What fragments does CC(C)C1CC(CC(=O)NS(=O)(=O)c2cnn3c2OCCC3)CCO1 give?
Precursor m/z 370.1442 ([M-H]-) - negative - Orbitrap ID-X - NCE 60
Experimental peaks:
major (above 30% of base peak): 118.9921 [C2H3N2O2S-],77.9653 [NO2S-],67.0298 [C3H3N2-],41.9981 [CNO-]
moderate (5-30%): 187.0189,173.9983 [C4H4N3O3S-],127.0514,117.9844 [C2H2N2O2S-],111.0564 [C5H7N2O-],102.9733 [C2HNO2S-],101.9654 [C2NO2S-],95.0249 [C4H3N2O-],94.0409,88.9701,79.9571 [O3S-],63.9621 [O2S-]
